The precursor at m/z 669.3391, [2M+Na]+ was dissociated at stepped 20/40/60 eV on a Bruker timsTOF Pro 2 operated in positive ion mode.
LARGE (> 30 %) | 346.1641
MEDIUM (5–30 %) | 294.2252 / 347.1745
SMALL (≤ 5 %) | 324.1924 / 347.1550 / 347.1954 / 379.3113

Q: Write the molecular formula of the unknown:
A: C18H21N5O
Q: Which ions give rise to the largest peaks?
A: 346.1641 C18H21N5NaO+
Q: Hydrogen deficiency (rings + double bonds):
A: 11
